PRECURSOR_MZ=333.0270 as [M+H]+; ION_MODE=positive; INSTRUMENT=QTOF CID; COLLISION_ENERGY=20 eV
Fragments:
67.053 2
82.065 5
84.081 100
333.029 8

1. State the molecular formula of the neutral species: C12H17BrN2O2S
2. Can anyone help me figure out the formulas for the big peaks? 84.081 C5H10N+; 82.065 C5H8N+
3. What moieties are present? primary amine; sulfonamide; benzene ring; aryl bromide
4. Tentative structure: C(N)C(NS(=O)(=O)c1cccc(C)c1Br)C1CC1
